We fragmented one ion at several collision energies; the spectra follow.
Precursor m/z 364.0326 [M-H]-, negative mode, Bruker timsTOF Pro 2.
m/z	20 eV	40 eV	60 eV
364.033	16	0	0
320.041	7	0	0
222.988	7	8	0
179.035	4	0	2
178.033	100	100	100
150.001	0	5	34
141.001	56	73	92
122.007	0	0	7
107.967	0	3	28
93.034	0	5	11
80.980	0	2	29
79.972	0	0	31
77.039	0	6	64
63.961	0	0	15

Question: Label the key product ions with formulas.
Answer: 178.033 C9H8NOS-; 150.001 C7H4NOS-; 141.001 C6H5O2S-; 107.967 C5OS-; 80.980 C4HS-; 79.972 C4S-; 77.039 C6H5-; 63.961 O2S-
Question: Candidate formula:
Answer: C16H15NO5S2
Question: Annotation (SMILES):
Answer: O=C(O)C1CCCN1C(=O)c1ccc(S(=O)(=O)c2ccccc2)s1
